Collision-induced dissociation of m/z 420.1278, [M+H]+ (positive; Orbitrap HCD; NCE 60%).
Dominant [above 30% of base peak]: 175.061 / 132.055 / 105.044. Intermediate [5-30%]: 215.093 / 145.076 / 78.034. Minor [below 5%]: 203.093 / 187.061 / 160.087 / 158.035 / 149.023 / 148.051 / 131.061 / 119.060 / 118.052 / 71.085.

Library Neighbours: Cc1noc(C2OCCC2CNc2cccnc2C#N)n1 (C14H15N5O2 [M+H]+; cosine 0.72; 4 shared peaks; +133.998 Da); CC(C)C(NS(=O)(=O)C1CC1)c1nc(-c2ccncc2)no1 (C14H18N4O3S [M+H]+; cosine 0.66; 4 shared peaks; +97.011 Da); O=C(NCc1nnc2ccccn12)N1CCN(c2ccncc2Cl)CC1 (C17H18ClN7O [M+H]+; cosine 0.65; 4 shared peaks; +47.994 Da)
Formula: C19H16F3N5O3
Fragments: 215.093 C11H11N4O+; 203.093 C10H11N4O+; 175.061 C8H7N4O+; 78.034 C5H4N+
Rdbe: 13
Smiles: O=C(Cn1nc(-c2cccnc2)n(C2CC2)c1=O)Nc1ccc(OC(F)(F)F)cc1
